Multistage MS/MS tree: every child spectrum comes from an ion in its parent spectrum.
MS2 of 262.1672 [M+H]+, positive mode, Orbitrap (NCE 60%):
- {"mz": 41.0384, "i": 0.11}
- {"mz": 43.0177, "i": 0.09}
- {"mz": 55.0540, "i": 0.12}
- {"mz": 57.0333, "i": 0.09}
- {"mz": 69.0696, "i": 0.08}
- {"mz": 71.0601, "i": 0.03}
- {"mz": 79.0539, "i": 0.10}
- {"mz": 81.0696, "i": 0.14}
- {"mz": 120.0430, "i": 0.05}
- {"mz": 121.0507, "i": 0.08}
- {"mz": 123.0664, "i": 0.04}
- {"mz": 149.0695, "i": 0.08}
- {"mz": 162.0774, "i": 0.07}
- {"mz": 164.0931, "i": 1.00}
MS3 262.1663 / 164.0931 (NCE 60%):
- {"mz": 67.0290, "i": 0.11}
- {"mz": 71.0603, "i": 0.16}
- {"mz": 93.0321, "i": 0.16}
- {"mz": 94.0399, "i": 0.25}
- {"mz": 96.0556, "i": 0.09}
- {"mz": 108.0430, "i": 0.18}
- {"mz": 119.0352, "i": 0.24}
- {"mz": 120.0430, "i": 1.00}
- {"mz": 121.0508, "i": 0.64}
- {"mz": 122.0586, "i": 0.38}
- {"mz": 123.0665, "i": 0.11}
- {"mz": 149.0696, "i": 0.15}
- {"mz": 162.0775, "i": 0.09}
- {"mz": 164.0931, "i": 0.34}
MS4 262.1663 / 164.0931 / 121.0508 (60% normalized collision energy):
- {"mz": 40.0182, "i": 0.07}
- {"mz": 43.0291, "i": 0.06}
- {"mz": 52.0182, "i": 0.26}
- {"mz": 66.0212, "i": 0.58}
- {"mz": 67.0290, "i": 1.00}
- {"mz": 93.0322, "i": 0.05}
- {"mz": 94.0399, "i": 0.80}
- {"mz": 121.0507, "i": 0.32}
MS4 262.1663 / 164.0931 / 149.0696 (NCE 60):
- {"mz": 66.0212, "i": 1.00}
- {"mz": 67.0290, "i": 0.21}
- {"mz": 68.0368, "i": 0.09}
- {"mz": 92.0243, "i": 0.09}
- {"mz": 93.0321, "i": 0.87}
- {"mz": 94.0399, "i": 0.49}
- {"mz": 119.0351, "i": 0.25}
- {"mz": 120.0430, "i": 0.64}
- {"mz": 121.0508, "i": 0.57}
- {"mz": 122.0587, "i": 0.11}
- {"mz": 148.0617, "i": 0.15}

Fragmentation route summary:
C13H20N5O+, minus C6H10O gives C7H10N5+, minus C2H5N gives C5H5N4+
C13H20N5O+, minus C6H10O gives C7H10N5+, minus CH3 gives C6H7N5+
Elemental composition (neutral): C13H19N5O. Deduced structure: CN(C)c1ncnc2c1ncn2CC1CCCOC1.
